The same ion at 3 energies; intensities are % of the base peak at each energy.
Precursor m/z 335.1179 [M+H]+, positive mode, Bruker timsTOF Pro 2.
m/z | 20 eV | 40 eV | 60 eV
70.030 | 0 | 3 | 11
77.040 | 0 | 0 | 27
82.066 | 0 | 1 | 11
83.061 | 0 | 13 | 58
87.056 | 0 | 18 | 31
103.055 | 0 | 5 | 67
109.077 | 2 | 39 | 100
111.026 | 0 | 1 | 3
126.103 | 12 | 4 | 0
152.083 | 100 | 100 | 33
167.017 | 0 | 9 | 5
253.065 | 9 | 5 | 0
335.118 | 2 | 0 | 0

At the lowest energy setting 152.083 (C7H10N3O+) is the base peak; at the highest, 109.077 (C6H9N2+) is.
Dominant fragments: 152.083 C7H10N3O+, 126.103 C6H12N3+, 109.077 C6H9N2+, 103.055 C8H7+, 87.056 C3H7N2O+, 83.061 C4H7N2+, 77.040 C6H5+, 70.030 C3H4NO+. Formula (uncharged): C15H18N4O3S. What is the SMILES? Cc1cnn(CCNC(=O)NC2CS(=O)(=O)c3ccccc32)c1.
